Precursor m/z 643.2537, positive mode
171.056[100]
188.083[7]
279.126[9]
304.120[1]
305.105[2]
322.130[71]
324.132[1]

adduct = [2M+H]+
neutral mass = 321.1226
formula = C17H15N5O2
fragments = 322.130 C17H16N5O2+; 279.126 C16H15N4O+; 171.056 C10H7N2O+
smiles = c1ccccc1-n1ccc(C(=O)Nc2ccc(NC(N)=O)cc2)n1
instrument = Bruker timsTOF Pro 2
collision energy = 20/40/60 eV combined
ccs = 263.9
